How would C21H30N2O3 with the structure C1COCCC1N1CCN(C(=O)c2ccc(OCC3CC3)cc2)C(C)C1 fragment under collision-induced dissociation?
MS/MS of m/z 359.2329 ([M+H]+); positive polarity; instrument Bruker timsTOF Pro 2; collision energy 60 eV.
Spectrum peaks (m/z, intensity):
low abundance: 65.0386
less abundant: 93.0337
abundant: 121.0289
